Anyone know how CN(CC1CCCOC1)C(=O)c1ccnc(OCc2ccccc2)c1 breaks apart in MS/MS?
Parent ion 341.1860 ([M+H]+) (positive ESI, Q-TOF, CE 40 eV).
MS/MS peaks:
91.0548 999 C7H7+
184.0760 77 C12H10NO+
212.0711 51 C13H10NO2+
Ion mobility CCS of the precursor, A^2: 181.8
